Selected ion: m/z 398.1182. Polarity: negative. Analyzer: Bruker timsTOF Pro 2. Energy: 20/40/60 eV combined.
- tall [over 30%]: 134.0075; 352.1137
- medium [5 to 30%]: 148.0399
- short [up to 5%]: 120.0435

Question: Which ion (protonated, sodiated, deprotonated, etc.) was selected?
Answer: [M+HCOO]-
Question: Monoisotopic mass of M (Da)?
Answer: 353.1198
Question: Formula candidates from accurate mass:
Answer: C13H18F3N3O5 (+0.4 ppm), C19H19N3O2S (+0.6 ppm), C11H23N5O4S2 (+2.4 ppm), C15H19N3O7 (-6.5 ppm), C10H22ClF2N3O6 (+9.8 ppm); 81 CHNOPSFCl formulas within 10 ppm
Question: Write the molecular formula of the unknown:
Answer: C19H19N3O2S
Question: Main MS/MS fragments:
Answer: 352.1137 C19H18N3O2S-, 148.0399 C8H6NO2-, 134.0075 C7H4NS-
Question: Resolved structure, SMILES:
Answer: O=C(NCc1cccc(O)c1)N1CCCC1c1nc2ccccc2s1
Question: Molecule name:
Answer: 2-(1,3-benzothiazol-2-yl)-N-[(3-hydroxyphenyl)methyl]pyrrolidine-1-carboxamide
